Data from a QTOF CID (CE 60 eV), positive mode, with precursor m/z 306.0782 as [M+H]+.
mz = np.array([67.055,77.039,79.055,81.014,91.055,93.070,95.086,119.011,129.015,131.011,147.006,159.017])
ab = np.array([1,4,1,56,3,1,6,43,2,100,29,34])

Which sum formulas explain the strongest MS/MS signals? 131.011 C6H2F3+; 95.086 C7H11+. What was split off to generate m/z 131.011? C7H13NO2S. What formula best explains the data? C13H14F3NO2S. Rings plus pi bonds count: 6. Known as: 2-(2,3,4-trifluorobenzenesulfonyl)-2-azaspiro[3.4]octane. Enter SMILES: O=S(=O)(c1ccc(F)c(F)c1F)N1CC2(CCCC2)C1.
